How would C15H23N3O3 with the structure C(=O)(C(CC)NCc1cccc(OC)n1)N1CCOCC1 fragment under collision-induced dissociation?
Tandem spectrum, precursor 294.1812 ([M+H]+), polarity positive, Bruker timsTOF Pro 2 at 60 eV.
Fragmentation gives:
[65.039,4] [67.055,3] [77.039,55] [C6H5+] [78.035,4] [C5H4N+] [79.042,35] [C5H5N+] [79.055,19] [81.034,4] [C5H5O+] [91.042,4] [C6H5N+] [92.050,27] [C6H6N+] [94.066,35] [C6H8N+] [107.037,39] [C6H5NO+] [118.066,2] [122.061,100] [C7H8NO+] [146.061,7] [C9H8NO+] [147.068,6] [C9H9NO+] [162.092,2] [C10H12NO+]
